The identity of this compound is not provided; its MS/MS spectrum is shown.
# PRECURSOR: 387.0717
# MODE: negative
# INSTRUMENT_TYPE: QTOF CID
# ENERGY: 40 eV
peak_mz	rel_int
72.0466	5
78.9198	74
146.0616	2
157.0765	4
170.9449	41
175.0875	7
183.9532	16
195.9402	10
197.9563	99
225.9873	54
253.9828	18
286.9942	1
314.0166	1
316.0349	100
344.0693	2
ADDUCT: [M-H]-
NEUTRAL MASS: 388.0786
PRECURSOR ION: C19H20BrN2O2-
FRAGMENTS: 316.0349 C16H15BrNO-; 253.9828 C10H9BrNO2-; 225.9873 C9H9BrNO-; 197.9563 C7H5BrNO-; 195.9402 C7H3BrNO-; 183.9532 C7H5BrO-; 170.9449 C6H4BrO-; 78.9198 Br-
DIAGNOSTIC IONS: 78.9198 = bromide
FORMULA: C19H21BrN2O2
GROUPS: amide; primary amine; benzene ring; aryl bromide
SMILES: CC(C(=O)NC1CCOc2ccc(Br)cc21)C(N)c1ccccc1
